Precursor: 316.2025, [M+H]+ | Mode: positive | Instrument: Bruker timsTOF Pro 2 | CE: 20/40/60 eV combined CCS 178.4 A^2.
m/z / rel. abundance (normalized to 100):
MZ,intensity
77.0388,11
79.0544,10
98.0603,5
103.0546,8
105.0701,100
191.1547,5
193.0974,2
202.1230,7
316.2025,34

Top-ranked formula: C18H25N3O2
Structure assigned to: (6R)-6-{4-[(3-methylphenyl)methyl]piperazine-1-carbonyl}piperidin-2-one
Give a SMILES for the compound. Cc1cccc(CN2CCN(C(=O)C3CCCC(=O)N3)CC2)c1
